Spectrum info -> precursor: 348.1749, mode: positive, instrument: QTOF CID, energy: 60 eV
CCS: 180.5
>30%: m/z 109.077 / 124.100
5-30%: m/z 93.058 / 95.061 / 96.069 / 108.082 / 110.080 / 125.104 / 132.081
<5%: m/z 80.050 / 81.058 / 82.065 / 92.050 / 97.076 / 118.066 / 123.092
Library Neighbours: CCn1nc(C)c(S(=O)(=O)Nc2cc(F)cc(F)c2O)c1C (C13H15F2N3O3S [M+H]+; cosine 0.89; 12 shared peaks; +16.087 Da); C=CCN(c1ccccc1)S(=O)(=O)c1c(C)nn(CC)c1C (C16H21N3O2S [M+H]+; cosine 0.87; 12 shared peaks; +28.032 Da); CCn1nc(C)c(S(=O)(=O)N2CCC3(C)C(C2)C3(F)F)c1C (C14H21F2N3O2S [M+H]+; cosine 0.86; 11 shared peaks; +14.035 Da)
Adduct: [M+H]+
Formula: C18H25N3O2S
Fragments: 132.081 C9H10N+; 124.100 C7H12N2+; 109.077 C6H9N2+; 108.082 C7H10N+; 96.069 C5H8N2+; 95.061 C5H7N2+; 93.058 C6H7N+; 80.050 C5H6N+
Rdbe: 8
Smiles: CCn1nc(C)c(S(=O)(=O)N(c2ccccc2)C2CCCC2)c1C
